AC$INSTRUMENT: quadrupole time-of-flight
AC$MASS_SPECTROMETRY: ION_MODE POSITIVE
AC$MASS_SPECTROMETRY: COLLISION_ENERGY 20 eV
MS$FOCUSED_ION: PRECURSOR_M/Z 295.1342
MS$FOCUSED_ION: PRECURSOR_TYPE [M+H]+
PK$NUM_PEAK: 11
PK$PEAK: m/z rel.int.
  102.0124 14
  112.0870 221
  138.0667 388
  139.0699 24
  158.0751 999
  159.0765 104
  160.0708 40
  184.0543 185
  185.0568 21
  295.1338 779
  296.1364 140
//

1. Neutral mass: 294.1263
2. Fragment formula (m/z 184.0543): C7H10N3OS+
3. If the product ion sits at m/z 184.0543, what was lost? C5H9N3
4. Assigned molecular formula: C12H18N6OS
5. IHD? 7
6. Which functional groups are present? urea; pyrazole
7. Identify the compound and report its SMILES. CCn1cc(NC(=O)Nc2nnc(C(C)(C)C)s2)cn1
